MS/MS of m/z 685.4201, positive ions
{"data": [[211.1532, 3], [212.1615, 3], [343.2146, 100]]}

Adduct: [2M+H]+
Formula: C19H26N4O2
Instrument: Bruker timsTOF Pro 2
Collision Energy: 20 eV
Ccs: 249.9
